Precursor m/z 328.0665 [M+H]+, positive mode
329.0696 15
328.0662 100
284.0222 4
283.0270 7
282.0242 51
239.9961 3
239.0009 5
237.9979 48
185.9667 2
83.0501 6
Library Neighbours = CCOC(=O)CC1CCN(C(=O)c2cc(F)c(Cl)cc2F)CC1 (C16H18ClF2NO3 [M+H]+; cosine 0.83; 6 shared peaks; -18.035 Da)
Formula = C13H18BrN3O2
Precursor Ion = C13H19BrN3O2+
Smiles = c1nc(N2CCC(CC(=O)OCC)CC2)ncc1Br
Instrument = Bruker timsTOF Pro 2
Collision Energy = 20 eV
Ccs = 171.5
